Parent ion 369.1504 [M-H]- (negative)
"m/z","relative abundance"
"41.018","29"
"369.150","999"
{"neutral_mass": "370.1576", "formula": "C18H22N6OS", "precursor_ion": "C18H21N6OS-", "instrument": "Orbitrap ID-X", "collision_energy": "20% (normalized)"}
